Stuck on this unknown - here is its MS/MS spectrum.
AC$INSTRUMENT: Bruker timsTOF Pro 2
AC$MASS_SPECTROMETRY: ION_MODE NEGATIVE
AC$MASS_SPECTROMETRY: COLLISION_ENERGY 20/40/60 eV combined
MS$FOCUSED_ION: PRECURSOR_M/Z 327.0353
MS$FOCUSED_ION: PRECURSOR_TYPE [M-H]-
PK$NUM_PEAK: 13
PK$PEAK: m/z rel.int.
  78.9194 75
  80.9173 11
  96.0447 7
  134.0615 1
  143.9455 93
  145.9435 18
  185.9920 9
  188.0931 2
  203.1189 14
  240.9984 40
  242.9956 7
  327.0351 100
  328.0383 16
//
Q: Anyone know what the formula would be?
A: C13H17BrN2O3
Q: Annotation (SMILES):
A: CC(C)n1cc(Br)cc1C(=O)N1CCCC1C(=O)O
